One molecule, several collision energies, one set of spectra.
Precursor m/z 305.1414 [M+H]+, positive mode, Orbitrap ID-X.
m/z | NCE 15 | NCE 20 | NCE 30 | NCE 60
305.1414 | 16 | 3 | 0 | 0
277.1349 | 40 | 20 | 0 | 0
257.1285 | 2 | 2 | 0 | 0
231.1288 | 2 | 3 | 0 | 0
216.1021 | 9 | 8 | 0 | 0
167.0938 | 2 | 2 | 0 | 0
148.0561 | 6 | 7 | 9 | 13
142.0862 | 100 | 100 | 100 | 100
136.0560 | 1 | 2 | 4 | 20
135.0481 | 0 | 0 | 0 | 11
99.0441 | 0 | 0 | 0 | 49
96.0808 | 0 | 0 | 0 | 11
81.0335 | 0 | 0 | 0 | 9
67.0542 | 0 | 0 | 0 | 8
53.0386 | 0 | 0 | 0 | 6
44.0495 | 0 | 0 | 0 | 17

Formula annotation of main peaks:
142.0862 C7H12NO2+; 99.0441 C5H7O2+; 96.0808 C6H10N+; 44.0495 C2H6N+
Formula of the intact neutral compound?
C15H17FN4O2
Translate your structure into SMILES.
O=C(O)C1CCN(Cc2cnnn2-c2ccccc2F)CC1
